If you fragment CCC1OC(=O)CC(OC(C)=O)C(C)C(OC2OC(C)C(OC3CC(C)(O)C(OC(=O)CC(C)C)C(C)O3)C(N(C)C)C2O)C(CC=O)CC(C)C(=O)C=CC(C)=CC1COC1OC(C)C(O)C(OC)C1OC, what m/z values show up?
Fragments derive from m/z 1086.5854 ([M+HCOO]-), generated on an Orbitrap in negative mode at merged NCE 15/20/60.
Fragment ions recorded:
strong (>30%): 561.3052 157.0866 [C8H13O3-] 129.0918 [C7H13O2-] 201.1127 [C10H17O4-]
medium (5-30%): 245.1391 [C12H21O5-]
